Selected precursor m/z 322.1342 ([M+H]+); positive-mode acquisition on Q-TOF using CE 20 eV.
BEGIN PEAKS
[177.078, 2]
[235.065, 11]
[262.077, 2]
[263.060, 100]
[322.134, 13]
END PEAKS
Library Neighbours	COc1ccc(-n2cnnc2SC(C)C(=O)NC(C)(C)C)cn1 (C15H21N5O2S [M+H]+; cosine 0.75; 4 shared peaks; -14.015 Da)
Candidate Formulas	C14H19N5O2S (+3.0 ppm), C11H15N9O3 (-8.9 ppm), C13H24Cl2F3N (+9.8 ppm); 46 CHNOPSFCl formulas within 10 ppm
Formula	C14H19N5O2S
Rdbe	8
Groups	amide, methoxy, thioether, pyridine
Smiles	COc1ccc(-n2cnnc2SC(C)C(=O)NC(C)C)cn1
